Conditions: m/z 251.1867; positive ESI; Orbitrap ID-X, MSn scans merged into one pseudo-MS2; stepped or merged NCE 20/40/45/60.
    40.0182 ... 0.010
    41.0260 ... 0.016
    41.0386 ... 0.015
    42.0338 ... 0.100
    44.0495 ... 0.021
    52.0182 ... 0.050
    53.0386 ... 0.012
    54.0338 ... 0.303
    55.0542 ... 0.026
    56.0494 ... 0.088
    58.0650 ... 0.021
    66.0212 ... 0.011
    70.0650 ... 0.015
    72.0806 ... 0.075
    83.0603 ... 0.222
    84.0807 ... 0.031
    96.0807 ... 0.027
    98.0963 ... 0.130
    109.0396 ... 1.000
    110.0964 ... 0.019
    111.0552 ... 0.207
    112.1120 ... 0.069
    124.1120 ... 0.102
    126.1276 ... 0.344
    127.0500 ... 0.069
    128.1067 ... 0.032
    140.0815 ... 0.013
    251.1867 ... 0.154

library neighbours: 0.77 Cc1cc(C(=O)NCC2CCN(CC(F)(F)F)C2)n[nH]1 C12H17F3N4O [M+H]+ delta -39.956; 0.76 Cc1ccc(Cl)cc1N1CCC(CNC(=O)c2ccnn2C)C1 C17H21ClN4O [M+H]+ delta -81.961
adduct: [M+H]+
formula: C13H22N4O
smiles: CCN1CCCC(CNC(=O)c2ccn(C)n2)C1
